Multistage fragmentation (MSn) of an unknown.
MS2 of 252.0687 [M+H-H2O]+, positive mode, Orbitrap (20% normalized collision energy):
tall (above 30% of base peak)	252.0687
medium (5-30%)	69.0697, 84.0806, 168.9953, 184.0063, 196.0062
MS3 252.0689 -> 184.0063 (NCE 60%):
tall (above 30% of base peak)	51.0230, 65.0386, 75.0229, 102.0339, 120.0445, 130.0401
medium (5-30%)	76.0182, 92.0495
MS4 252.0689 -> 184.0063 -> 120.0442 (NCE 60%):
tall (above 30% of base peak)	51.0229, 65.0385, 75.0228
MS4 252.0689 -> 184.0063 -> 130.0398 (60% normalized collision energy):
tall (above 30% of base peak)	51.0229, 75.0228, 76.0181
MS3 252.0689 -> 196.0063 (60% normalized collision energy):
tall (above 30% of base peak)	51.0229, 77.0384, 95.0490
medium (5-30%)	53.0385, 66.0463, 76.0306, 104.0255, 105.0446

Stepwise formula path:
C12H14NO3S+ -(C5H8)-> C7H6NO3S+
C12H14NO3S+ -(C4H8)-> C8H6NO3S+
1. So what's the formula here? C12H15NO4S
2. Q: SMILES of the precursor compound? O=C(O)c1ccccc1S(=O)(=O)N1CCCCC1
3. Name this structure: 2-(piperidin-1-ylsulfonyl)benzoic acid
